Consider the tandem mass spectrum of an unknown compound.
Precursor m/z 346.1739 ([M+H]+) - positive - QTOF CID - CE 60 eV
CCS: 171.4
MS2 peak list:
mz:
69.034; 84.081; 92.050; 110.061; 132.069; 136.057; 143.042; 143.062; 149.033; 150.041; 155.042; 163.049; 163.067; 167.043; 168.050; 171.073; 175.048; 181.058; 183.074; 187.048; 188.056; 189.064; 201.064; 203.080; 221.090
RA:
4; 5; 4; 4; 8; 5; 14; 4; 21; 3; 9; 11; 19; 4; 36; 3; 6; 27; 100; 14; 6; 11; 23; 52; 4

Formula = C16H22F3N3O2
Smiles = N(C)(CC1CCc2nc(C(F)(F)F)cn2C1)C(=O)C1CCOC1C
